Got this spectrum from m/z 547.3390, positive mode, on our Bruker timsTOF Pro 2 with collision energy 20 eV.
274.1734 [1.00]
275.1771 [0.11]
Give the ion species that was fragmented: [2M+H]+. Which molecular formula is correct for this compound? C13H21F2N3O.
